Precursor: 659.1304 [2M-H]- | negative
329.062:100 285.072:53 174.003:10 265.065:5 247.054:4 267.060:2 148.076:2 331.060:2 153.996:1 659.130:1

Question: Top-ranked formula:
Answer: C13H15FN2O5S
Question: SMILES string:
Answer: c1c(C(=O)O)ccc(S(=O)(=O)NC2CCC(C(N)=O)C2)c1F
Question: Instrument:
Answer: Bruker timsTOF Pro 2
Question: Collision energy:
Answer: stepped 20/40/60 eV
Question: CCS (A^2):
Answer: 229.9
